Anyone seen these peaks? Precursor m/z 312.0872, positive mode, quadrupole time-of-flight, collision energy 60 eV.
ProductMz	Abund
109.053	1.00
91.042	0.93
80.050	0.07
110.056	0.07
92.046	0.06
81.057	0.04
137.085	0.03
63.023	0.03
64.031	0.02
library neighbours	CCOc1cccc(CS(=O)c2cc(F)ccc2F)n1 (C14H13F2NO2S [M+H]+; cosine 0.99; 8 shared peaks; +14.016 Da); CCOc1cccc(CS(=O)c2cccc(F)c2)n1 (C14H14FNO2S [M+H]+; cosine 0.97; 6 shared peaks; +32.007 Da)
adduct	[M+H]+
candidate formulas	C12H16F3NO3S (-1.2 ppm), C11H19Cl2N3O3 (-1.4 ppm), C14H14FNO6 (-1.9 ppm), C15H15F2NO2S (+2.5 ppm), C7H15Cl2N9O (+7.3 ppm); 58 CHNOPSFCl formulas within 10 ppm
formula	C15H15F2NO2S
groups	benzene ring; pyridine; aryl fluoride
smiles	c1ccc(F)c(CS(=O)Cc2cccc(OCC)n2)c1F
